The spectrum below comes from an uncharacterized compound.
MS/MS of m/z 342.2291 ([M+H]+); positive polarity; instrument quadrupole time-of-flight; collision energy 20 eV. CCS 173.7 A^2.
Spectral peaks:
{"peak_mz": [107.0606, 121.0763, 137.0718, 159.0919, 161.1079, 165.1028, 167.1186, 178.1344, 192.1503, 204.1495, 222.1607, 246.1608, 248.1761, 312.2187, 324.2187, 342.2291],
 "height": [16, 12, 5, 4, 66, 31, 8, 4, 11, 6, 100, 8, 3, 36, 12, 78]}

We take [M+H]+, so the intact neutral weighs 342.2291 - 1.0073 = 341.2218 Da.
My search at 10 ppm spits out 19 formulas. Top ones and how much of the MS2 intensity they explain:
C19H27N5O +0.8 ppm, 99%
C16H28FN5O2 -2.6 ppm, 80%
C17H32N3O2P -4.1 ppm, 81%
C18H32ClN3O -4.6 ppm, 58%
C16H31N5OS -9.1 ppm, 80%
On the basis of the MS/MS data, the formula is C19H27N5O (+0.8 ppm; 9 rings and double bonds).
Fragment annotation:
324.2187 C19H26N5+, loss of water (H2O)
312.2187 C18H26N5+, loss of formaldehyde (CH2O)
222.1607 C12H20N3O+, loss of C7H8N2
165.1028 C9H13N2O+, loss of C10H15N3
161.1079 C10H13N2+, loss of C9H15N3O
121.0763 C7H9N2+, loss of C12H19N3O
107.0606 C6H7N2+, loss of C13H21N3O
Portions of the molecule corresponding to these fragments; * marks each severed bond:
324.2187 *CCC(NC1CCN(c2ccccn2)CC1)C(*)c1cn(C)nc1C
312.2187 *CC(NC1CCN(c2ccccn2)CC1)C(*)c1cn(C)nc1C
165.1028 *C1CCOC1c1cn(C)nc1C
161.1079 *C1CCN(c2ccccn2)CC1
Assigned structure Cc1nn(C)cc1C1OCCC1NC1CCN(c2ccccn2)CC1; molecular formula C19H27N5O.
